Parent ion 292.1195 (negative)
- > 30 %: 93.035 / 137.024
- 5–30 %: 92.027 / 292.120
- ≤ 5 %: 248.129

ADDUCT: [M-H]-
CANDIDATE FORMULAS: C15H19NO5 (+1.5 ppm), C16H15N5O (-3.0 ppm), C14H20N3O2P (-8.7 ppm); 22 CHNOPSFCl formulas within 10 ppm
FORMULA: C15H19NO5
FRAGMENTS: 248.129 C14H18NO3-; 137.024 C7H5O3-; 93.035 C6H5O-; 92.027 C6H4O-
SMILES: O=C(O)c1ccc(OCCNC(=O)C2CCOCC2)cc1
INSTRUMENT: Bruker timsTOF Pro 2
COLLISION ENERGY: 20/40/60 eV combined
CCS: 168.9
